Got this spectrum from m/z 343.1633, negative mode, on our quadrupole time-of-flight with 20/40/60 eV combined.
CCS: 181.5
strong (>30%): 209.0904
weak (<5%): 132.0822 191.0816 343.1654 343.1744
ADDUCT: [M-H]-
NEUTRAL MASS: 344.1712
PRECURSOR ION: C17H22F3N2O2-
FRAGMENTS: 209.0904 C8H12F3N2O-, 132.0822 C9H10N-
FORMULA: C17H23F3N2O2
RDBE: 6
GROUPS: alcohol, urea, benzene ring, trifluoromethyl
SMILES: O=C(NC(CO)Cc1ccccc1)NC1CCCC(C(F)(F)F)C1
